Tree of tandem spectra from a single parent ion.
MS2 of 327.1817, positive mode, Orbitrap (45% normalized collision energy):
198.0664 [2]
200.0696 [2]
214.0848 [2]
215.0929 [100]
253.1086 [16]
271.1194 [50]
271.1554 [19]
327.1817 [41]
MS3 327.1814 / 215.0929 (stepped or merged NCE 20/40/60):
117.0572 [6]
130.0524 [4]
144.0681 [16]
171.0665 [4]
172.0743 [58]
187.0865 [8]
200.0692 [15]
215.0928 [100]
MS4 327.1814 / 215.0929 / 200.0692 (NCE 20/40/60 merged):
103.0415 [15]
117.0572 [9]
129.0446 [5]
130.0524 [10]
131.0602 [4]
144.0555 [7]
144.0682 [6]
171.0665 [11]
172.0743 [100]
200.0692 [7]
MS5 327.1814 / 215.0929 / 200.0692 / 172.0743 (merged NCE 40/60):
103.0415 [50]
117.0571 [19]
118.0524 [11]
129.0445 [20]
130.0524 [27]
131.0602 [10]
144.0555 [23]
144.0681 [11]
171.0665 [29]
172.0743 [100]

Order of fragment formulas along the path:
C18H23N4O2+, minus C7H12O gives C11H11N4O+, minus CH3 gives C10H8N4O+, minus CO gives C9H8N4+
{"adduct": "[M+H]+", "formula": "C18H22N4O2", "smiles": "CCC(=O)Nc1nn(CC(C)C)c2nc3ccc(OC)cc3cc12"}
